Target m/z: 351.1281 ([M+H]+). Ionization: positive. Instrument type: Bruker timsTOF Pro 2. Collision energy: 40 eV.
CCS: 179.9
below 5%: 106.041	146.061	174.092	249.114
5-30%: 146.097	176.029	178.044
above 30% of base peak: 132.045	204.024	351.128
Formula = C19H18N4OS
Smiles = Cc1nc(-c2ncccn2)sc1C(=O)N1CCCCc2ccccc21
